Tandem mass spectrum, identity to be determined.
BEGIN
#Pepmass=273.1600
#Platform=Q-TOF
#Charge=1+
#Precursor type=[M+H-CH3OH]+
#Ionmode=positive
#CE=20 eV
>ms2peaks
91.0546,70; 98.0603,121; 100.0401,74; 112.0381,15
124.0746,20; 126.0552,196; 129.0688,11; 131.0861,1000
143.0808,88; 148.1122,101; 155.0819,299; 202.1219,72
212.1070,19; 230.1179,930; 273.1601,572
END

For [M+H-CH3OH]+ the neutral molecule weighs 273.1600 + 31.0189 = 304.1789.
Searched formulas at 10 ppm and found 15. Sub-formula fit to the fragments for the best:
C17H24N2O3 +0.8 ppm, 93%
C14H25FN2O4 -2.9 ppm, 57%
C11H25N6O2P +4.2 ppm, 81%
The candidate C17H24N2O3 wins on explained fragment intensity; error +0.8 ppm, RDBE 7.
Product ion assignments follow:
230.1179 C14H16NO2+, loss of C2H5N
202.1219 C13H16NO+, loss of C3H5NO
155.0819 C7H11N2O2+, loss of C9H10
148.1122 C10H14N+, loss of C6H7NO2
143.0808 C6H11N2O2+, loss of C10H10
131.0861 C10H11+, loss of C6H10N2O2
126.0552 C6H8NO2+, loss of C10H13N
100.0401 C4H6NO2+, loss of C12H15N
91.0546 C7H7+, loss of C9H14N2O2
Correct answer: c1cc(OC)ccc1C1(C(=O)NCCNC(C)=O)CCCC1 with formula C17H24N2O3
